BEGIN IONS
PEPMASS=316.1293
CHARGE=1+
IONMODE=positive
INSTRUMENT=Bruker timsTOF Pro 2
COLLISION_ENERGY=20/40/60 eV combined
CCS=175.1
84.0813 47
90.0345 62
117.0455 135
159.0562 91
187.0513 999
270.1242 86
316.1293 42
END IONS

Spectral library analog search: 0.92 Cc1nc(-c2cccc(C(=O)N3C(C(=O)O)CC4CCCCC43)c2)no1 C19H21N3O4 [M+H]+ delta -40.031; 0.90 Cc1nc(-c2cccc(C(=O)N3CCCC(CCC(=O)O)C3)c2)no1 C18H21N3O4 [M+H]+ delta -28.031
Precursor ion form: [M+H]+
Which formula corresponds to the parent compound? C16H17N3O4
Putative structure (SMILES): Cc1nc(-c2cccc(C(=O)N3CCCCC3C(=O)O)c2)no1
Name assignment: (2R)-1-[3-(5-methyl-1,2,4-oxadiazol-3-yl)benzoyl]piperidine-2-carboxylic acid
